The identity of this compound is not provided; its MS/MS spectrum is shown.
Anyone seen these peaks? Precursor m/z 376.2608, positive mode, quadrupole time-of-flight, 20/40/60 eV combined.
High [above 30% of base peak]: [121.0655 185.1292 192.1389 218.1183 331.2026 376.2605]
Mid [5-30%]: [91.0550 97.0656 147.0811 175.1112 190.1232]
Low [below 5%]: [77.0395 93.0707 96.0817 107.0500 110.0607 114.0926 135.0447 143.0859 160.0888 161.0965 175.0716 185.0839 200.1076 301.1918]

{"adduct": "[M+H]+", "formula": "C21H33N3O3", "smiles": "COc1ccccc1CC1CCCN1C(=O)NCC1(N(C)C)CCOCC1"}
